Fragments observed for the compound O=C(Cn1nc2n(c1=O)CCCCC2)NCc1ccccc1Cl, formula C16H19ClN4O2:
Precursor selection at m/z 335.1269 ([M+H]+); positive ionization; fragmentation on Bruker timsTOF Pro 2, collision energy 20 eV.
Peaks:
125.0157; 43% (C7H6Cl+),
166.0982; 79% (C8H12N3O+),
194.0929; 15% (C9H12N3O2+),
317.1172; 4% (C16H18ClN4O+),
335.1273; 100% (C16H20ClN4O2+)
Ion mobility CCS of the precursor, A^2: 179.9
